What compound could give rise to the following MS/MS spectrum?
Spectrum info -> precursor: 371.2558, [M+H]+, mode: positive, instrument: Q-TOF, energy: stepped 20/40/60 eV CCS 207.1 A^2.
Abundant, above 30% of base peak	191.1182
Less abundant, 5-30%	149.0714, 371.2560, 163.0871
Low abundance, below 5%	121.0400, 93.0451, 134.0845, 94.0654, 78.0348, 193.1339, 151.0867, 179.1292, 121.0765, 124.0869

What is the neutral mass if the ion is [M+H]+? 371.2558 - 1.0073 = 370.2485 Da.
Got 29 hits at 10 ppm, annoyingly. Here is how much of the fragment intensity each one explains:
C20H30N6O +1.1 ppm, 100%
C17H31FN6O2 -2.0 ppm, 100%
C18H35N4O2P -3.3 ppm, 100%
C17H34N6OS -8.0 ppm, 100%
Tied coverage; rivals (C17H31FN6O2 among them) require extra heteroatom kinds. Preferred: C20H30N6O, +1.1 ppm, RDBE 9.
Fragment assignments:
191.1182 C11H15N2O+, loss of C9H16N4
163.0871 C9H11N2O+, loss of C11H20N4
149.0714 C8H9N2O+, loss of C12H22N4
Fragment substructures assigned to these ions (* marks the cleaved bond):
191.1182 *C(=O)c1ccc(N(CC)CCC)nc1
149.0714 *C(=O)c1ccc(N(*)CC)nc1
Best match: CCCN(CC)c1ccc(C(=O)N2CCC(c3n[nH]c(CC)n3)CC2)cn1 [C20H30N6O]
